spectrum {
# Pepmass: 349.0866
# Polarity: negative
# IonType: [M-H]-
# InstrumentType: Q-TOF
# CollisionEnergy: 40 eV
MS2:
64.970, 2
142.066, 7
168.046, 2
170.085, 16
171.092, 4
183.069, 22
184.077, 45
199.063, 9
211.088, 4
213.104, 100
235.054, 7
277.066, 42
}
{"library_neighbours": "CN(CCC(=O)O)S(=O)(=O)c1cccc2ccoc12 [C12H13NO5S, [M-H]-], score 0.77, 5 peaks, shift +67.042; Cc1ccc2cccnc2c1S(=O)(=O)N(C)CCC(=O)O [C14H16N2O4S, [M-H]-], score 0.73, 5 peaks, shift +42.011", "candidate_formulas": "C16H18N2O5S (+0.7 ppm), C8H17ClF2N6O5 (+6.2 ppm), C14H15FN6O2S (-6.4 ppm), C8H21Cl2FN8S (-9.2 ppm); 111 CHNOPSFCl formulas within 10 ppm", "formula": "C16H18N2O5S", "smiles": "CC(=O)Nc1ccc(S(=O)(=O)N(C)CCC(=O)O)c2ccccc12"}
